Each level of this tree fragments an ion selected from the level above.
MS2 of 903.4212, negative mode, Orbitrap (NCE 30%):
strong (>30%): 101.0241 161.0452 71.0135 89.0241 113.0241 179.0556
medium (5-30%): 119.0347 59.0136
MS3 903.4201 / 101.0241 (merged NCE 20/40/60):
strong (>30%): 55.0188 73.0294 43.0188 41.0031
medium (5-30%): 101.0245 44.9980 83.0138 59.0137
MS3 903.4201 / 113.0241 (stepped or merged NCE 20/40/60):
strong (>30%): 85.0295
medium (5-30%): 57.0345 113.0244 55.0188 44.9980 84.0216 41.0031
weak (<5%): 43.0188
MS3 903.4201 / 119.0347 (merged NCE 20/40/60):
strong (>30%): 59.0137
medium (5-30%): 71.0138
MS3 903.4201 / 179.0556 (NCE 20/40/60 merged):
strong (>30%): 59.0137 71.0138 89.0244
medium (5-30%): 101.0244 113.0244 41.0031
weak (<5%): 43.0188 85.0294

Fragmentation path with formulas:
C43H67O20-, minus C39H62O17 gives C4H5O3-
C43H67O20-, minus C38H62O17 gives C5H5O3-
C43H67O20-, minus C39H60O16 gives C4H7O4-
C43H67O20-, minus C37H56O14 gives C6H11O6-
Which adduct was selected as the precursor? [M+HCOO]-
What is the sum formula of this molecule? C42H66O18
Putative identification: Thevetin B
Canonical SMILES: COC1C(O)C(OC2CCC3(C)C(CCC4C3CCC3(C)C(C5=CC(=O)OC5)CCC43O)C2)OC(C)C1OC1OC(COC2OC(CO)C(O)C(O)C2O)C(O)C(O)C1O
Associated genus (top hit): Thevetia
